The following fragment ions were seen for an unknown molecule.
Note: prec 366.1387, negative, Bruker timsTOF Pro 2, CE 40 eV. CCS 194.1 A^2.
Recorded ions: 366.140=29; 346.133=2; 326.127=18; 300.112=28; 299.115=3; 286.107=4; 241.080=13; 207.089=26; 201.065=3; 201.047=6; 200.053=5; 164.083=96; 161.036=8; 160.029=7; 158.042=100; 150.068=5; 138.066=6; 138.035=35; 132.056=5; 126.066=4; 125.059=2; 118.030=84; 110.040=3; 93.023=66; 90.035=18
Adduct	[M-H]-
Neutral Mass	367.1456
Precursor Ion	C16H18F2N5O3-
Fragments	164.083 C8H10N3O-; 158.042 C7H6F2NO-; 118.030 C7H4NO-
Formula	C16H19F2N5O3
Rdbe	9
Groups	amide, methoxy, pyridine
Smiles	n1c(COC)nn2c1CCC(NC(=O)c1ccnc(OCC(F)F)c1)C2
